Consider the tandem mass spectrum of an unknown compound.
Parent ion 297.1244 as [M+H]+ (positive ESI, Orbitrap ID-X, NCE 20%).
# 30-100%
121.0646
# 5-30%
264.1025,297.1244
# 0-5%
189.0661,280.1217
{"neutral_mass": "296.1161", "fragments": "264.1025 C17H14NO2+; 121.0646 C8H9O+", "diagnostic_ions": "121.0646 = methoxybenzyl", "formula": "C17H16N2O3", "class": "Indoles and derivatives / Indolecarboxylic acids and derivatives", "smiles": "c1cc2ccn(Cc3ccc(OC)cc3)c2cc1C(=O)NO"}
